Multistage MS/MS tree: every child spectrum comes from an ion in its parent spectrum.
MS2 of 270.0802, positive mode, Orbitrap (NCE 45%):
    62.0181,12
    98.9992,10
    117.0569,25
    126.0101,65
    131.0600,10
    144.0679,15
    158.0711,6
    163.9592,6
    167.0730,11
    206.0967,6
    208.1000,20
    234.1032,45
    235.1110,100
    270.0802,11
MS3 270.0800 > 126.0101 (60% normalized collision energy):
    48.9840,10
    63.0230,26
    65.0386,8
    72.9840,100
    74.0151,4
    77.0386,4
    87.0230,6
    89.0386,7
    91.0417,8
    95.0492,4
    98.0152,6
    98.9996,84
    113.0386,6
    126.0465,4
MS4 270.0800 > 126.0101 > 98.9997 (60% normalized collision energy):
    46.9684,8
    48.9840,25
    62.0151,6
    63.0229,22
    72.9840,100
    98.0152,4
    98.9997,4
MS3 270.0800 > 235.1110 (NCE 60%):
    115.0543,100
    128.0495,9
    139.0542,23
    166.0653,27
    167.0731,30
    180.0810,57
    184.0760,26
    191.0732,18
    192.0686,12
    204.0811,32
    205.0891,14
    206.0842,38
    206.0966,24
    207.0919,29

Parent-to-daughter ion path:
C15H13ClN3+ -(C9H8N2)-> C6H5ClN+ -(CHN)-> C5H4Cl+
C15H13ClN3+ -(Cl)-> C15H13N3+
{"adduct": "[M+H]+", "formula": "C15H12ClN3", "smiles": "c1c(Nc2ccc(Cl)cc2)cccc1-c1cn[nH]c1", "name": "GKI-1"}
